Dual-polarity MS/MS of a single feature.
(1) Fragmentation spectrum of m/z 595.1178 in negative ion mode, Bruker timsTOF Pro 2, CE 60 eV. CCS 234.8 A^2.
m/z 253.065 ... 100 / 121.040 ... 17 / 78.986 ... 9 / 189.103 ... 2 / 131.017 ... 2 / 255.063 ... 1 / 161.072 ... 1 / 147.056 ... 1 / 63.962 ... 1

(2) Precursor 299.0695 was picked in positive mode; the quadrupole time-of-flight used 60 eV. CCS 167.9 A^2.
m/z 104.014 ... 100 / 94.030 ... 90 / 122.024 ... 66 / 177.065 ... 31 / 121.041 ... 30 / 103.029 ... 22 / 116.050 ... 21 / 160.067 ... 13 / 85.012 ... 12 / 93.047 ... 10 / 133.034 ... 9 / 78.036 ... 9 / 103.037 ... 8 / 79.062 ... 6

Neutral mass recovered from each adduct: 298.0625 from 595.1178 as [2M-H]-, 298.0622 from 299.0695 as [M+H]+.
Formula: C12H14N2O5S
Fragments: from the [M+H]+ precursor, 177.065 C9H9N2O2+; 122.024 C6H4NO2+; 121.041 C6H5N2O+; 104.014 C6H2NO+; 94.030 C5H4NO+
Smiles: CC1(NC(=O)c2cccc(C(=O)O)n2)CCS(=O)(=O)C1
